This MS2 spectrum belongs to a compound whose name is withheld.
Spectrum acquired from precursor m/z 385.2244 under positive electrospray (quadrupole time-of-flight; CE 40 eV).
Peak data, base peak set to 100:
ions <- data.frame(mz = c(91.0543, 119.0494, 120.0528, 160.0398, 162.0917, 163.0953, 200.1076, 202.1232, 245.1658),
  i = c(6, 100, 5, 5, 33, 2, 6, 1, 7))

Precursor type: [M+H]+
Formula: C21H28N4O3
SMILES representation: c1cc(CN(C)C)cc(C(=O)N2CCCCC2c2nnc(C3CCCO3)o2)c1
